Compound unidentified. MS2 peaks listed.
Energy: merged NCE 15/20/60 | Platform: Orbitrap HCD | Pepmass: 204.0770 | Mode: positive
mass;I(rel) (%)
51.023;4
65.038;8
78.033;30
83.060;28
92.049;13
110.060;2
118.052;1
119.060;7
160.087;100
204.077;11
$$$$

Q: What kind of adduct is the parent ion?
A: [M+H]+
Q: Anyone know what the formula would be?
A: C10H9N3O2
Q: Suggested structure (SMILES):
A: c1(C(=O)O)cc(-n2ccnc2C)ccn1
